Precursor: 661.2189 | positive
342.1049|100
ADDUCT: [2M+Na]+
FORMULA: C13H16F3N3O3
PRECURSOR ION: C26H32F6N6NaO6+
INSTRUMENT: Bruker timsTOF Pro 2
COLLISION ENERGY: 40 eV
CCS: 244.1
